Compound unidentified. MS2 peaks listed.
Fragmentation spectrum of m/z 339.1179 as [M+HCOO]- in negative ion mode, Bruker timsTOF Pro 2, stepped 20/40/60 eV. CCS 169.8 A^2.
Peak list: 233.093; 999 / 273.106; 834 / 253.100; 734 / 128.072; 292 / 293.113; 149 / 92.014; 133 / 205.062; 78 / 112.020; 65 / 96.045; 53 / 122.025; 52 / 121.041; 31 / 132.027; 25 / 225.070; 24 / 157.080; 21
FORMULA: C12H17F3N2O3
GROUPS: amide; methoxy; pyrrolidine; trifluoromethyl
SMILES: COC1(C(=O)N2CC(C(N)=O)C(C(F)(F)F)C2)CCC1
NAME: (3S,4S)-1-(1-methoxycyclobutanecarbonyl)-4-(trifluoromethyl)pyrrolidine-3-carboxamide
